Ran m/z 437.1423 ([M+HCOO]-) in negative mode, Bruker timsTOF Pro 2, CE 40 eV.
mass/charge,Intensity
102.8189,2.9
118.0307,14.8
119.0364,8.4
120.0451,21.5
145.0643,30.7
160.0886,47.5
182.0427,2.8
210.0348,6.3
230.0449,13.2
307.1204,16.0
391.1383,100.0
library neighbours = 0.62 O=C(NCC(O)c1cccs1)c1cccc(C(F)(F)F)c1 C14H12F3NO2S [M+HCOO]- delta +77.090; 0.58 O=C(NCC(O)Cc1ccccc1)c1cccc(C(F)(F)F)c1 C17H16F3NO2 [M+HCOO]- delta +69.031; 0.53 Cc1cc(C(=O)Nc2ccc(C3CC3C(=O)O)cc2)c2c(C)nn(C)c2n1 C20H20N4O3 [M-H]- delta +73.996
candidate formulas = C10H29N6O4PS2 (+3.0 ppm), C13H21FN6O7 (-3.8 ppm), C19H19F3N4O2 (-4.9 ppm), C18H24ClF3N2O2 (-9.5 ppm); 141 CHNOPSFCl formulas within 10 ppm
formula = C19H19F3N4O2
fragments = 391.1383 C19H18F3N4O2-, 307.1204 C17H15N4O2-, 120.0451 C7H6NO-
smiles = Cc1nc2c(cc1C(=O)NCc1ccc(OCC(F)(F)F)cc1)c(C)nn2C
name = 1,3,6-trimethyl-N-{[4-(2,2,2-trifluoroethoxy)phenyl]methyl}-1H-pyrazolo[3,4-b]pyridine-5-carboxamide
